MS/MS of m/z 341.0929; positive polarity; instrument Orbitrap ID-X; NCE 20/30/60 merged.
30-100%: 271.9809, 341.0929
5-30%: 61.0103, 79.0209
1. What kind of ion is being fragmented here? [M+Na]+
2. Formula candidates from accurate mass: C16H18N2O3S (-0.4 ppm), C14H20FO5P (+1.4 ppm), C9H21ClFN4O3P (+4.1 ppm); 34 CHNOPSFCl formulas within 5 ppm
3. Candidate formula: C16H18N2O3S
4. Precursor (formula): C16H18N2NaO3S+
5. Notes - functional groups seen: sulfonamide; benzene ring; piperidine
6. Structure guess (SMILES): Cc1nc(S(=O)(=O)N2CCCC3CC32)c(-c2ccccc2)o1
